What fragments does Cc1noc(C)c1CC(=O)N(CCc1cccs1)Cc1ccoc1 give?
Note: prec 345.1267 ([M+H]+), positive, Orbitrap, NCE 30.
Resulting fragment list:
major (>30%): [81.0331 [C5H5O+], 111.0259 [C6H7S+]]
moderate (5-30%): [98.0596 [C5H8NO+], 110.0596 [C6H8NO+], 138.0546 [C7H8NO2+], 235.1077 [C12H15N2O3+], 247.1076 [C13H15N2O3+]]
minor (<5%): [123.0259 [C7H7S+], 140.0526 [C7H10NS+], 191.0523 [C11H11OS+]]
